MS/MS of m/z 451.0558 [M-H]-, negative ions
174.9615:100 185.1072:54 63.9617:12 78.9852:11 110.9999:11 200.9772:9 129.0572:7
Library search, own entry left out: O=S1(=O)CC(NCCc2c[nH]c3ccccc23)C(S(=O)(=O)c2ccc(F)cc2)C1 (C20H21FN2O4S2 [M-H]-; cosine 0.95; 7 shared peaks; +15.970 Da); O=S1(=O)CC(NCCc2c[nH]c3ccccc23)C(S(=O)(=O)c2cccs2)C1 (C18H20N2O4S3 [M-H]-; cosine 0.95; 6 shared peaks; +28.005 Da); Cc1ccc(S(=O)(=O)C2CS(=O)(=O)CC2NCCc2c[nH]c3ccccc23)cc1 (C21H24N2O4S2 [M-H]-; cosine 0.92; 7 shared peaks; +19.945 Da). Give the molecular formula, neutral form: C20H21ClN2O4S2. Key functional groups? sulfone; secondary amine; benzene ring; indole; aryl chloride. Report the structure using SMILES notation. O=S1(=O)CC(NCCc2c[nH]c3ccccc23)C(S(=O)(=O)c2ccc(Cl)cc2)C1. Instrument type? Orbitrap ID-X. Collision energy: stepped or merged NCE 15/20/60.
